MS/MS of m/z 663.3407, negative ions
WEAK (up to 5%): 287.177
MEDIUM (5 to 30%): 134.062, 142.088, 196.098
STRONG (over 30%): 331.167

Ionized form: [2M-H]-. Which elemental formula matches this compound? C18H24N2O4. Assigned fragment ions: 331.167 C18H23N2O4-; 196.098 C10H14NO3-; 142.088 C7H12NO2-; 134.062 C8H8NO-. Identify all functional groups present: carboxylic acid; amide; benzene ring. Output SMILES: Cc1ccccc1C(=O)NCCC(=O)NC1(C(=O)O)CCCCC1. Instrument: Bruker timsTOF Pro 2. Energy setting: stepped 20/40/60 eV. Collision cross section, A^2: 249.0.
